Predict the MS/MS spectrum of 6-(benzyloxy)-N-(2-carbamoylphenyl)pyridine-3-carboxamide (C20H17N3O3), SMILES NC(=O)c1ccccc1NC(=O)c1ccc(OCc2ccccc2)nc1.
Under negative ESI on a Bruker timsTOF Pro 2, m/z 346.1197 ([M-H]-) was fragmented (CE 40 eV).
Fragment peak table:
ProductMz|Relative (%)|Ion
211.0511|100|C12H7N2O2-
254.0579|77|C13H8N3O3-
208.0521|38|C12H6N3O-
236.0468|17|C13H6N3O2-
161.0354|11|C8H5N2O2-
183.0561|7|C11H7N2O-
210.0432|7|C12H6N2O2-
135.0198|6|C6H3N2O2-
237.0302|5|C13H5N2O3-
226.0633|4|C12H8N3O2-
93.0213|4|C5H3NO-
92.0503|3|C6H6N-
CCS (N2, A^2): 191.7
